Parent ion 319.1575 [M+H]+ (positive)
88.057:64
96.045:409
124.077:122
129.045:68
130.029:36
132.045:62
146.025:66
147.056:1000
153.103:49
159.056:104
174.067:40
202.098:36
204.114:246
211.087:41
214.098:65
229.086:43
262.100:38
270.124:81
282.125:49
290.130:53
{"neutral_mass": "318.1492", "formula": "C16H19FN4O2", "precursor_ion": "C16H20FN4O2+", "fragments": "270.124 C15H16N3O2+, 214.098 C12H12N3O+, 147.056 C8H7N2O+, 129.045 C5H6FN2O+, 88.057 C4H7FN+", "smiles": "CCN(Cc1nc2ccccc2c(=O)[nH]1)C(=O)C1(F)CCNC1", "instrument": "Bruker timsTOF Pro 2", "collision_energy": "40 eV", "ccs": "169.3"}
